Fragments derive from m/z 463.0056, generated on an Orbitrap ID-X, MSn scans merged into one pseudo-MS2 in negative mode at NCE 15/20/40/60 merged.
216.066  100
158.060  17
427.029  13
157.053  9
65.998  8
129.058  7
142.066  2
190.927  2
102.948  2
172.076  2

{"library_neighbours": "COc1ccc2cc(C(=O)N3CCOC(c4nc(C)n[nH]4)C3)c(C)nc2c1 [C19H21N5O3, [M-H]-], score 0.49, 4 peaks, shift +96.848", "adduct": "[M+Cl]-", "formula": "C20H17BrN2O4", "fragments": "427.029 C20H16BrN2O4-; 216.066 C12H10NO3-; 158.060 C10H8NO-; 129.058 C9H7N-", "smiles": "COC(=O)c1cc(OCC(=O)Nc2ccc(Br)cc2)c2cc(C)ccc2n1"}
